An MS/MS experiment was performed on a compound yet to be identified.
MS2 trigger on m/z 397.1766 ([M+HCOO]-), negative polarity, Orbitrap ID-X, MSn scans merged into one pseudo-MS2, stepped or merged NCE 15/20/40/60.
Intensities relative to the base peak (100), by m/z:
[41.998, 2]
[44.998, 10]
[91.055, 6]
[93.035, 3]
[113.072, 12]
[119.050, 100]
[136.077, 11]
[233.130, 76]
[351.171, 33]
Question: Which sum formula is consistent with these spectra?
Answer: C21H24N2O3
Question: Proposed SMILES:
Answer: CC(NC(=O)C1CCCN1C(=O)Cc1ccccc1)c1cccc(O)c1
